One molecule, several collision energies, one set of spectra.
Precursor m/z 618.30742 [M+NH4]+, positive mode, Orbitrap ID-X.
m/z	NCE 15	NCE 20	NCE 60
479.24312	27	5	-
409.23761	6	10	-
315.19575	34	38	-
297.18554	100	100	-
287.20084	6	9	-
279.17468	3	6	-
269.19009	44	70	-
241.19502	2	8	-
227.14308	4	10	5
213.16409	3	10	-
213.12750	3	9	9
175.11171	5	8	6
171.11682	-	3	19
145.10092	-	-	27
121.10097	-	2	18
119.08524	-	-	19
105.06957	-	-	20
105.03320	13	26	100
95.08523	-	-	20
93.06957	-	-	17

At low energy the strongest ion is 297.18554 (C20H25O2+), but at high energy 105.03320 (C7H5O+) outgrows it.
{"fragments": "479.24312 C29H35O6+, 315.19575 C20H27O3+, 297.18554 C20H25O2+, 121.10097 C9H13+, 119.08524 C9H11+, 105.06957 C8H9+, 105.03320 C7H5O+, 93.06957 C7H9+", "formula": "C36H40O8", "smiles": "CC(=O)OC12CC(C)C(OC(=O)c3ccccc3)C1C=C(C)C(OC(=O)c1ccccc1)CC(=O)C(C)(C)C=CC(C)C2=O"}
